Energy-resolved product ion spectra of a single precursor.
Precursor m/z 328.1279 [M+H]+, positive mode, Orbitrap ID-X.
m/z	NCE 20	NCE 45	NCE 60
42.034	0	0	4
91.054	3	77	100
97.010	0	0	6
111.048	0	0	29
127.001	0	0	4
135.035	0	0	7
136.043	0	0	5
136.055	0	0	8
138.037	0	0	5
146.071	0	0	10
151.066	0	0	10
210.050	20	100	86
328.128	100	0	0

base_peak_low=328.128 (C18H19FN3S+); base_peak_high=91.054 (C7H7+)
MS2 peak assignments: 210.050 C9H9FN3S+, 91.054 C7H7+. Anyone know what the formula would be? C18H18FN3S. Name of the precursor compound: 4-(4-fluorophenyl)-5-methyl-4H-1,2,4-triazol-3-yl 3-phenylpropyl sulfide. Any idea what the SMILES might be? Cc1nnc(SCCCc2ccccc2)n1-c1ccc(F)cc1.
